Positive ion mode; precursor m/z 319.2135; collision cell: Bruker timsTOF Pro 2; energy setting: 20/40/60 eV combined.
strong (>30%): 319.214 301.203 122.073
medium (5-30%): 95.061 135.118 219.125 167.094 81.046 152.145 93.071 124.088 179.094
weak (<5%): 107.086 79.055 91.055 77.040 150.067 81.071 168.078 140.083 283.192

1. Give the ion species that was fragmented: [M+H]+
2. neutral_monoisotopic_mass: 318.2056
3. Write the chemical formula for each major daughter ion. 301.203 C17H25N4O+, 219.125 C11H15N4O+, 167.094 C7H11N4O+, 152.145 C10H18N+, 135.118 C10H15+, 122.073 C6H8N3+, 95.061 C5H7N2+, 93.071 C7H9+
4. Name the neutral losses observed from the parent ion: H2O (water) to 301.203
5. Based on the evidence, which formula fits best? C17H26N4O2
6. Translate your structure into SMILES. CNc1nc(C)cc(C(=O)N2CCCC2C2CCCCC2O)n1
